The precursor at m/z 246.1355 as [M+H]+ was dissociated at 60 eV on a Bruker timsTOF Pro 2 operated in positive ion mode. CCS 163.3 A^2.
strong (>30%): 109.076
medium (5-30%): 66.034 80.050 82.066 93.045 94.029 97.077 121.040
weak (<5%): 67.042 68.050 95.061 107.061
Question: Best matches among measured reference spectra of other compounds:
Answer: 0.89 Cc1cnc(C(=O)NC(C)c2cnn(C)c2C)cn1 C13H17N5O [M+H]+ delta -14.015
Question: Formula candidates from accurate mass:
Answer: C12H15N5O (+2.3 ppm), C10H20N3O2P (-4.4 ppm), C11H20ClN3O (-5.2 ppm), C11H19NO5 (+7.8 ppm); 8 CHNOPSFCl formulas within 10 ppm
Question: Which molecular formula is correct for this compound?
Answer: C12H15N5O
Question: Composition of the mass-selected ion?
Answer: C12H16N5O+
Question: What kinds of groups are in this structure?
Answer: amide; pyrazole; pyrimidine
Question: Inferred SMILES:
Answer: n1(C)ncc(CNC(=O)c2cncnc2C)c1C
